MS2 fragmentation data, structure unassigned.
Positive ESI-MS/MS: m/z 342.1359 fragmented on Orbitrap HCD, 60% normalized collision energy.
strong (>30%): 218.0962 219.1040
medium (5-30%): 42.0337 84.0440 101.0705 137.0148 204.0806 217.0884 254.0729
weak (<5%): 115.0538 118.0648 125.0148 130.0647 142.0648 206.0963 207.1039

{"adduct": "[M+H]+", "neutral_mass": "341.1295", "precursor_ion": "C19H21ClN3O+", "formula": "C19H20ClN3O", "smiles": "NC(=O)CCNCC(c1ccccc1Cl)c1c[nH]c2ccccc12"}
